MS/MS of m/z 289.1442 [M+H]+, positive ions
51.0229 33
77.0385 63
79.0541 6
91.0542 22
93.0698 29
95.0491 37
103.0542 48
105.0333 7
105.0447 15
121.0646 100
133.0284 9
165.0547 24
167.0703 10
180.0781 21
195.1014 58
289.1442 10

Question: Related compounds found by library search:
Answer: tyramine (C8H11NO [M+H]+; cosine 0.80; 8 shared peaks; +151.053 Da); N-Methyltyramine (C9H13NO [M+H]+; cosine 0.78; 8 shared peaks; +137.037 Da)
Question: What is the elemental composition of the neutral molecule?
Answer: C17H20O4
Question: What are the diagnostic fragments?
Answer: 121.0646 = methoxybenzyl; 91.0542 = benzyl/tropylium; 77.0385 = phenyl
Question: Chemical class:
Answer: Phenylpropanoids and polyketides / Stilbenes
Question: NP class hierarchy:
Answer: Shikimates and Phenylpropanoids > Stilbenoids > Monomeric stilbenes
Question: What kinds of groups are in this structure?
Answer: phenol, methoxy, benzene ring
Question: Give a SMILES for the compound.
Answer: COc1cc(CCc2ccccc2O)cc(OC)c1OC
Question: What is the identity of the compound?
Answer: Batatasin V
Question: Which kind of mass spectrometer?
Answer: Orbitrap ID-X, MSn scans merged into one pseudo-MS2
Question: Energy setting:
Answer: merged NCE 20/30/40/60
